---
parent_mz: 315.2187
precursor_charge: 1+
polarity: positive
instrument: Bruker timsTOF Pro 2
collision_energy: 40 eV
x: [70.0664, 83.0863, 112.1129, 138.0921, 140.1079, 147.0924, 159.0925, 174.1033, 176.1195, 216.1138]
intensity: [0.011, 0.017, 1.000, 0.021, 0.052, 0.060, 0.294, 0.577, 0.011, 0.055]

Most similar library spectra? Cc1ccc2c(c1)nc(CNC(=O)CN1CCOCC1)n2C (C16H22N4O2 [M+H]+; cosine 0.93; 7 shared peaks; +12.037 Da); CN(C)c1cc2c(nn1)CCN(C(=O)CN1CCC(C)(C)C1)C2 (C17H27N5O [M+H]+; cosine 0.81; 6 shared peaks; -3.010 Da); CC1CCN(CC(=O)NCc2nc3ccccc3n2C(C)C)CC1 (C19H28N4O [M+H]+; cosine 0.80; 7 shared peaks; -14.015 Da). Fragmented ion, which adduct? [M+H]+. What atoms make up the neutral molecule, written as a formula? C18H26N4O. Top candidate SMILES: Cc1ccc2c(c1)nc(CNC(=O)CN1CCC(C)(C)C1)n2C.
